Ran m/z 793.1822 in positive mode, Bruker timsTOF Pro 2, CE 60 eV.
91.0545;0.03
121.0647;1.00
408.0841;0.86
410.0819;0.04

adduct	[2M+Na]+
formula	C18H18F3NO3S
fragments	121.0647 C8H9O+
diagnostic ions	121.0647 = methoxybenzyl, 91.0545 = benzyl/tropylium
smiles	COc1ccc(CN(C2CC2)S(=O)(=O)c2ccccc2C(F)(F)F)cc1
